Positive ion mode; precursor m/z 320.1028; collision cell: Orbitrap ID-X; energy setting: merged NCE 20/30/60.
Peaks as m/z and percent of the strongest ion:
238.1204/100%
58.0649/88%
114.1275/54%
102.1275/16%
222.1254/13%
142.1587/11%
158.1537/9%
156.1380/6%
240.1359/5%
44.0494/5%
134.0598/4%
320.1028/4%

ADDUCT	[M+H]+
FORMULA	C9H23NO7P2
SMILES	CCCCCN(C)CCC(O)(P(=O)(O)O)P(=O)(O)O
NAME	Ibandronic Acid
